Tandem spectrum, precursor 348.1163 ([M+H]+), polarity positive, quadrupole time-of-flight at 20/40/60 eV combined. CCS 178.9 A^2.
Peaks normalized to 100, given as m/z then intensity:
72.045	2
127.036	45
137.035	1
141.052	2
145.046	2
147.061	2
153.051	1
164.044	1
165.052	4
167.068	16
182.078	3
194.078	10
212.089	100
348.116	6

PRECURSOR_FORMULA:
C17H16F2N3O3+
Chemical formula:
C17H15F2N3O3
Key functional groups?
alcohol; tertiary amine; benzene ring; pyrrolidine; furan; aryl fluoride
Canonical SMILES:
OC1CC(c2cc(F)ccc2F)N(Cc2nnc(-c3ccco3)o2)C1
